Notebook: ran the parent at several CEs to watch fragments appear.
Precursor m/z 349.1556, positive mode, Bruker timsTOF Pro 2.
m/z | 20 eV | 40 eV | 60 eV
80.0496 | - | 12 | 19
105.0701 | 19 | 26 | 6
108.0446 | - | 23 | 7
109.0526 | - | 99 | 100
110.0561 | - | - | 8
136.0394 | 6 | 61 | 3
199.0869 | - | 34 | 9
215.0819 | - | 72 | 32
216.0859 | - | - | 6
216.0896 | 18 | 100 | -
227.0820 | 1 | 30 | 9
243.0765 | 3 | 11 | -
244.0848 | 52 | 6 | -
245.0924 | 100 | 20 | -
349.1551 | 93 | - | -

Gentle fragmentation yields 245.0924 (C13H13N2O3+) as the main ion, while stronger fragmentation makes 109.0526 (C6H7NO+) the main ion.
1. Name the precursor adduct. [M+H]+
2. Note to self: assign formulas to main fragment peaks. 245.0924 C13H13N2O3+; 244.0848 C13H12N2O3+; 243.0765 C13H11N2O3+; 227.0820 C13H11N2O2+; 216.0896 C12H12N2O2+; 215.0819 C12H11N2O2+; 199.0869 C12H11N2O+; 136.0394 C7H6NO2+
3. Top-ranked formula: C21H20N2O3
4. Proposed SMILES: CC(Oc1ccccc1NC(=O)c1ccn(C)c(=O)c1)c1ccccc1
5. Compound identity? 1-methyl-2-oxo-N-[2-(1-phenylethoxy)phenyl]-1,2-dihydropyridine-4-carboxamide
